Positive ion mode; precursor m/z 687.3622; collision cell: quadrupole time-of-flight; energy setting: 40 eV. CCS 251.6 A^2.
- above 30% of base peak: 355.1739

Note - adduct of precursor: [2M+Na]+. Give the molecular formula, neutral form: C17H24N4O3.
